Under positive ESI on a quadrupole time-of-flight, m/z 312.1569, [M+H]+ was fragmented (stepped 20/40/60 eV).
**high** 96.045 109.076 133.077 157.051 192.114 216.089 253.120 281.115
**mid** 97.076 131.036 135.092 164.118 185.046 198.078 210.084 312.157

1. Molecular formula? C15H17N7O
2. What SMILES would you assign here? Cc1c(C2C(Nc3ccc(C#N)nn3)CC(=O)N2C)cnn1C
